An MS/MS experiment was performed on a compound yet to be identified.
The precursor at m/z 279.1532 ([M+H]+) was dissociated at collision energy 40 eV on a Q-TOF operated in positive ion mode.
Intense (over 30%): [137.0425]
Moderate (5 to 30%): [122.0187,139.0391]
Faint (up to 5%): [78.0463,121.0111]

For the [M+H]+ case the neutral comes to 279.1532 - 1.0073 = 278.1459 Da.
Got 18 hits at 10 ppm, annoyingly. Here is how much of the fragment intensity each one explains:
C15H22N2OS +2.3 ppm, 96%
C10H17F3N6 -2.7 ppm, 1%
C20H19F -4.2 ppm, 1%
C12H20F2N2O3 +6.2 ppm, 94%
C8H19FN8S +7.8 ppm, 94%
Fragments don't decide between C15H22N2OS and C12H20F2N2O3 here. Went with C15H22N2OS (+2.3 ppm, RDBE 6).
Given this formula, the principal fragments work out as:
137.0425 C8H9S+, loss of C7H14N2O
122.0187 C7H6S+, loss of C8H17N2O
Bond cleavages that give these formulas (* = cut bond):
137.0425 *Cc1ccc(SC)cc1
122.0187 *c1ccc(SC)cc1
Compound: CSc1ccc(CN(C)CCC(=O)NC2CC2)cc1; Formula: C15H22N2OS
